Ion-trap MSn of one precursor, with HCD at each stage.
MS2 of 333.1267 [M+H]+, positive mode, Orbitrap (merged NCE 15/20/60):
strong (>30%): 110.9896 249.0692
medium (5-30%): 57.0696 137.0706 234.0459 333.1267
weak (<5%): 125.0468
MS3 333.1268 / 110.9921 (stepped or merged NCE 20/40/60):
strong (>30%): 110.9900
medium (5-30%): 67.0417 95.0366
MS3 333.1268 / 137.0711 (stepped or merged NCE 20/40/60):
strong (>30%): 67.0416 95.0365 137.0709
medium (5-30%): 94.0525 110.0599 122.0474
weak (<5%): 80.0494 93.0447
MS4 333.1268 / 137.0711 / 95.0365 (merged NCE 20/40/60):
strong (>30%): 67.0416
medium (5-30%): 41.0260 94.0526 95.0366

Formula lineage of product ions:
C17H21N2O3S+, minus C10H12O2S gives C7H9N2O+, minus C2H4N gives C5H5NO+
formula: C17H20N2O3S
smiles: CCCCC(=O)Nc1ccc(NC(=O)c2cccs2)cc1OC
